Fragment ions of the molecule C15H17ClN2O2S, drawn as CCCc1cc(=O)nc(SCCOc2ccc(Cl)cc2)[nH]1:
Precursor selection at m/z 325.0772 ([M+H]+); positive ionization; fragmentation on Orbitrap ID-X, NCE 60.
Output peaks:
ProductMz	67.0541	91.0541	95.0490	103.0323	112.0756	127.0308	137.0709	142.0195	154.0320	168.0352	171.0587	197.0743
height	45.6	100.0	25.4	70.3	77.4	24.9	30.0	45.6	38.7	27.2	27.1	63.0
